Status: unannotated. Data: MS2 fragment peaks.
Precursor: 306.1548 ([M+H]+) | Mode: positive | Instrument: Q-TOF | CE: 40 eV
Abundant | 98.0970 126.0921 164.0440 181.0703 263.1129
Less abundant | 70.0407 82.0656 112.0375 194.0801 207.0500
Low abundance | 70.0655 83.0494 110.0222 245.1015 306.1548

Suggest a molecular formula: C12H18F3N5O
Structure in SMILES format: CC1NCCCC1C(=O)NCC(n1cncn1)C(F)(F)F
